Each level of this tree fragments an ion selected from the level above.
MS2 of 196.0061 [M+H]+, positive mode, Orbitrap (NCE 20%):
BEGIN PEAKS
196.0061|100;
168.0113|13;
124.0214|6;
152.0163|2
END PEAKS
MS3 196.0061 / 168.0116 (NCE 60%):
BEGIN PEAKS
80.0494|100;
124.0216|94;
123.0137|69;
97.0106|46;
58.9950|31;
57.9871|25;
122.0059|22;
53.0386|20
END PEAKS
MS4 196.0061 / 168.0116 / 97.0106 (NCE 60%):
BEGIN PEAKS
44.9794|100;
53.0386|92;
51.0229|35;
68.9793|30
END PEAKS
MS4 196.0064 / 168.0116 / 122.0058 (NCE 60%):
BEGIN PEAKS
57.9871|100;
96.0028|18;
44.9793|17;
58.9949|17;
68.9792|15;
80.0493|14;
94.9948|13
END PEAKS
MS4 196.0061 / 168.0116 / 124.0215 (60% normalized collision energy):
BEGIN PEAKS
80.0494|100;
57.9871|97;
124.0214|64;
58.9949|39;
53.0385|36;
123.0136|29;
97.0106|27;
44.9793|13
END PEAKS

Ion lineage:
C8H6NO3S+, minus CO gives C7H6NO2S+, minus CH2O2 gives C6H4NS+
C8H6NO3S+, minus CO gives C7H6NO2S+, minus CO2 gives C6H6NS+
Q: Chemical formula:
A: C8H5NO3S
Q: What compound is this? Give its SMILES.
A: O=C(O)c1cnc(-c2ccoc2)s1
Q: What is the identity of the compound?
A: 2-(furan-3-yl)-1,3-thiazole-5-carboxylic acid
